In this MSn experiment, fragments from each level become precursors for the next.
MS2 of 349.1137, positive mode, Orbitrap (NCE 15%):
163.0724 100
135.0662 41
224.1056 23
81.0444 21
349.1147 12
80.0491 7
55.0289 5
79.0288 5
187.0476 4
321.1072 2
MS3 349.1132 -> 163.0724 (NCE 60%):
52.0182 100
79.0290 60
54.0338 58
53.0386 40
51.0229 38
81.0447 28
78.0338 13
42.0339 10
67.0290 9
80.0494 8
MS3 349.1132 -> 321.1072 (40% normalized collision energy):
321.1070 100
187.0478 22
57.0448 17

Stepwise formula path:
C14H12F3N8+ -(C8H5F3N2)-> C6H7N6+
C14H12F3N8+ -(N2)-> C14H12F3N6+
Adduct: [M+H]+
Formula: C14H11F3N8
Smiles: FC(F)(F)c1nc2ccccc2n1CCNc1ccc2nnnn2n1
